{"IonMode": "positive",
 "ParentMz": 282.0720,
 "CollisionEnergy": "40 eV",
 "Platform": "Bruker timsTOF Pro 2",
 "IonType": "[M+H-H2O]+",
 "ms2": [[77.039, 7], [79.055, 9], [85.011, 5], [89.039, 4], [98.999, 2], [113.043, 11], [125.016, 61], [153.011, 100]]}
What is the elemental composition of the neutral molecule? C14H18ClNO2S. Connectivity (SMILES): Cc1ccc(C(=O)NCC2(O)CCSCC2)cc1Cl.
